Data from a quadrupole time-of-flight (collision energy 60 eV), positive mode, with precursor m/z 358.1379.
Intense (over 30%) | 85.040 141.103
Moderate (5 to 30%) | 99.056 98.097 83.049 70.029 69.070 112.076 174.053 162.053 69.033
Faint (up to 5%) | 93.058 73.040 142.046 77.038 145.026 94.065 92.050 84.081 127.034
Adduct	[M+H]+
Candidate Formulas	C16H18F3N3O3 (+1.7 ppm), C15H23ClF3NO3 (-3.5 ppm), C15H26ClF2NO2S (-9.7 ppm); 78 CHNOPSFCl formulas within 10 ppm
Formula	C16H18F3N3O3
Smiles	CC(C)CC1NC(=O)N(CC(=O)Nc2ccc(C(F)(F)F)cc2)C1=O
